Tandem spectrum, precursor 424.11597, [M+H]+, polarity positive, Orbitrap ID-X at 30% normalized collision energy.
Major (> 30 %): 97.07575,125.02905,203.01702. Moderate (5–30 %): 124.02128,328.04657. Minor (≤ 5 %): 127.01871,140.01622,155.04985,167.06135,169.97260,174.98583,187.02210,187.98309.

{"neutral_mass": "423.1087", "candidate_formulas": "C19H22FN3O3S2 (+0.1 ppm), C15H19F2N3O9 (-0.6 ppm), C20H26NO3PS2 (-1.1 ppm), C12H25ClF2N5O3PS (+3.5 ppm), C10H23ClFN7O6S (-3.8 ppm); 107 CHNOPSFCl formulas within 5 ppm", "formula": "C19H22FN3O3S2", "precursor_ion": "C19H23FN3O3S2+", "smiles": "CCOc1ccc(S(=O)(=O)NCC(c2ccsc2)n2nc(C)cc2C)cc1F"}
